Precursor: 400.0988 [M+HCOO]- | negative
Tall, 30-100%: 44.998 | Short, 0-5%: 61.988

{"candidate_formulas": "C17H22ClNO3S (-0.8 ppm), C15H16ClF2N5O (-1.5 ppm), C12H16F3N3O6 (+4.2 ppm), C9H21Cl2F2N5O3 (+4.6 ppm); 47 CHNOPSFCl formulas within 5 ppm", "formula": "C17H22ClNO3S", "precursor_ion": "C18H23ClNO5S-", "fragments": "44.998 CHO2-", "class": "Benzenoids > Benzene and substituted derivatives > Benzoic acids and derivatives", "smiles": "COC(=O)CCCCC1SCC(NC(=O)c2ccccc2)C1Cl", "name": "methyl 5-(4-benzamido-3-chlorothiolan-2-yl)pentanoate", "instrument": "Orbitrap ID-X", "collision_energy": "NCE 15"}
